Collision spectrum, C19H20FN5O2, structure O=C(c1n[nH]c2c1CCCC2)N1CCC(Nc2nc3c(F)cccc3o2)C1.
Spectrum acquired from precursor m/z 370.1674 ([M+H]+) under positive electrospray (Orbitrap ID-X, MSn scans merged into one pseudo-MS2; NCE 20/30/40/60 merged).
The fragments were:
222.1037	100	C11H13FN3O+
167.0815	77
149.0708	61	C8H9N2O+
70.0651	51	C4H8N+
205.0772	30	C11H10FN2O+
153.0457	26	C7H6FN2O+
370.1668	22	C19H21FN5O2+
176.0706	17
67.0541	14
55.0178	11	C3H3O+
218.1287	10	C12H16N3O+
122.0600	10
204.0656	8
68.0494	7	C4H6N+
95.0491	7
94.0650	6
194.0724	6	C9H9FN3O+
53.0385	6	C4H5+
177.0459	5	C9H6FN2O+
85.0760	5	C4H9N2+
